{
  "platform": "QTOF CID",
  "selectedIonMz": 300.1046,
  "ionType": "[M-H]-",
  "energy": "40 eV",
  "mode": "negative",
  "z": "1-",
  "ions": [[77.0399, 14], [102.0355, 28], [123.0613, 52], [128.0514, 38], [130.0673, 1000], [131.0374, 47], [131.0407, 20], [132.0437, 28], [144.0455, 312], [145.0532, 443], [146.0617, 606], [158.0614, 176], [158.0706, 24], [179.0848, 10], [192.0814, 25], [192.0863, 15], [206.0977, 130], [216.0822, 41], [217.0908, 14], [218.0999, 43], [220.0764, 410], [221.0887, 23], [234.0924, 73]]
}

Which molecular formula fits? C17H16FNO3. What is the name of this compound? 3-{[2-(2-fluorophenyl)propanamido]methyl}benzoic acid. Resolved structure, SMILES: CC(C(=O)NCc1cccc(C(=O)O)c1)c1ccccc1F.
